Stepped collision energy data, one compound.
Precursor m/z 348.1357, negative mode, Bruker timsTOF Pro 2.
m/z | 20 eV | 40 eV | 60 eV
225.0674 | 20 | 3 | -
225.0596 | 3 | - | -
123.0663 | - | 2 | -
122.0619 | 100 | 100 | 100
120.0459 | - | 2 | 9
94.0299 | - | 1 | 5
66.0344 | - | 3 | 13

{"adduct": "[M-H]-", "fragments": "225.0674 C13H9N2O2-; 122.0619 C7H8NO-; 66.0344 C4H4N-", "formula": "C20H19N3O3", "smiles": "O=C(CNC(=O)c1noc2c1CCCC2)Nc1cccc2ccccc12", "name": "N-(naphthalen-1-yl)-2-[(4,5,6,7-tetrahydro-1,2-benzoxazol-3-yl)formamido]acetamide"}
